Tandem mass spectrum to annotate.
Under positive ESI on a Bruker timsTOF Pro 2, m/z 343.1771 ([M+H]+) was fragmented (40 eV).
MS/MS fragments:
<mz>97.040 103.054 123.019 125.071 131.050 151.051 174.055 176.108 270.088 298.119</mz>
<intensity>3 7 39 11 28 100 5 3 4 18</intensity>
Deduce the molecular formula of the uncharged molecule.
C18H22N4O3
Annotation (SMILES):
CN(C)C(=O)c1cccc(CCNC(=O)c2cnn3c2OCCC3)c1
